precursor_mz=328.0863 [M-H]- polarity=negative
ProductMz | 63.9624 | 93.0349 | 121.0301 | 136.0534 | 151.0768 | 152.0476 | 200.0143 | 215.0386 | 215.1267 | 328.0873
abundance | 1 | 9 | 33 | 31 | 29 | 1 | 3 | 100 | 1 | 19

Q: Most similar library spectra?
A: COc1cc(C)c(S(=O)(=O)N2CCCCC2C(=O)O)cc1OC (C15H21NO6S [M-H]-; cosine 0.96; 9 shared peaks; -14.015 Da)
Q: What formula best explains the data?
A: C14H19NO6S
Q: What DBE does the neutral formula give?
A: 6
Q: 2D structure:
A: COc1cc(C)c(S(=O)(=O)N2CCCC2C(=O)O)cc1OC
Q: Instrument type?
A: Bruker timsTOF Pro 2
Q: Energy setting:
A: 20/40/60 eV combined
Q: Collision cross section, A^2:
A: 173.8
